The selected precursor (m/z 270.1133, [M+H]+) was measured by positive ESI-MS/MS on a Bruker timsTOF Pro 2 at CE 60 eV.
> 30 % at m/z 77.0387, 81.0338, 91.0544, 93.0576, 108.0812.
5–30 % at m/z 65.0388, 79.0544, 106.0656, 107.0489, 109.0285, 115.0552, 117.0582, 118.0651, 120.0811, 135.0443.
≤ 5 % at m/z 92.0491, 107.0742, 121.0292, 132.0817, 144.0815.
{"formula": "C16H15NO3", "smiles": "Cc1cccc(NC(=O)C2COc3ccccc3O2)c1", "name": "N-(3-methylphenyl)-2,3-dihydro-1,4-benzodioxine-2-carboxamide"}
